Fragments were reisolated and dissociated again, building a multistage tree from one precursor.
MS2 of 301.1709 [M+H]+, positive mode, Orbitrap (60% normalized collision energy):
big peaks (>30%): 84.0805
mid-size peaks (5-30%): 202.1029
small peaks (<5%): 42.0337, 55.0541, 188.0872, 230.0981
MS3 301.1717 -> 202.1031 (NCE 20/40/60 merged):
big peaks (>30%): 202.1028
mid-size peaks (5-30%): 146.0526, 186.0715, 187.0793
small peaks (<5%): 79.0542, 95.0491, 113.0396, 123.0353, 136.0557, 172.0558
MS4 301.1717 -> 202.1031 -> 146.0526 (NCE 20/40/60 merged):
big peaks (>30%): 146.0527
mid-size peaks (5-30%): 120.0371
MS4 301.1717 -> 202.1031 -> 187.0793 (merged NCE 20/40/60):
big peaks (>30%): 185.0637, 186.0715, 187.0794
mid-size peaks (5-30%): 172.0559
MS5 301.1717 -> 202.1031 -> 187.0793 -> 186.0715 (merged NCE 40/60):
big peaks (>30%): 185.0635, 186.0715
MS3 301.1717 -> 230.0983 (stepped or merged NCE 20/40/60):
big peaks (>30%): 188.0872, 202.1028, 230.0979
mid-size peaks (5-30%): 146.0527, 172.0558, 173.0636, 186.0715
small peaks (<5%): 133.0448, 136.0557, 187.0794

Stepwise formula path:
C18H22FN2O+ -(C5H9NO)-> C13H13FN+ -(CH3)-> C12H10FN+ -(H)-> C12H9FN+
C18H22FN2O+ -(C4H9N)-> C14H13FNO+
Formula: C18H21FN2O
Class: Organoheterocyclic compounds > Pyrroles > Substituted pyrroles
Smiles: C(C(=O)c1cc(C)n(-c2ccc(F)cc2)c1C)N1CCCC1
